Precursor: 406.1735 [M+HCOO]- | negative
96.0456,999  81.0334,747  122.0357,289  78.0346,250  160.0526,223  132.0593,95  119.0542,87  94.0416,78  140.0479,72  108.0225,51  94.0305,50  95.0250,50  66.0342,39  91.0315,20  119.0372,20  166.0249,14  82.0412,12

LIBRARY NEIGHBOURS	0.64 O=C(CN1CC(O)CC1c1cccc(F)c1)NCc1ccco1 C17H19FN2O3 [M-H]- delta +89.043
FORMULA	C17H23N5O4
PRECURSOR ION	C18H24N5O6-
FRAGMENTS	122.0357 C5H4N3O-; 96.0456 C5H6NO-; 81.0334 C5H5O-
SMILES	O=C(NCc1ccco1)Nc1cnn(CC(=O)N2CC(C)OC(C)C2)c1
NAME	3-{1-[2-(2,6-dimethylmorpholin-4-yl)-2-oxoethyl]-1H-pyrazol-4-yl}-1-[(furan-2-yl)methyl]urea
INSTRUMENT	Bruker timsTOF Pro 2
COLLISION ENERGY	60 eV
CCS	197.2
